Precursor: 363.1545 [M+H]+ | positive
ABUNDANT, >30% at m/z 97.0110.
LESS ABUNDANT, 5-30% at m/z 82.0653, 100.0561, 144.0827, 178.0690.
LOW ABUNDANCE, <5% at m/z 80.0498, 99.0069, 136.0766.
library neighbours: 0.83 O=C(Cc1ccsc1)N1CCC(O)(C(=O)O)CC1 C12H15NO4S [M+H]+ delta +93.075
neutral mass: 362.1464
formula: C19H23FN2O2S
smiles: COc1ccc(N(Cc2cccs2)C(=O)CC2CCNCC2F)cc1
instrument: Bruker timsTOF Pro 2
collision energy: 40 eV
ccs: 187.5
